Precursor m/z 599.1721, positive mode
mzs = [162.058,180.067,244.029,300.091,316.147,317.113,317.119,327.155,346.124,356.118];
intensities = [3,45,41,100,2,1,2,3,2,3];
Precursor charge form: [2M+H]+
Deduce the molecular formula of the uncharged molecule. C13H17NO5S
For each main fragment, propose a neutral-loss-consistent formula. 300.091 C13H18NO5S+, 180.067 C6H14NO3S+
Best-matching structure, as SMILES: CC(C)(C)S(=O)(=O)CC(=O)Nc1cccc(C(=O)O)c1
State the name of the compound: 3-[2-(2-methylpropane-2-sulfonyl)acetamido]benzoic acid
Instrument: Bruker timsTOF Pro 2
CE: 20 eV
Collision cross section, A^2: 230.1
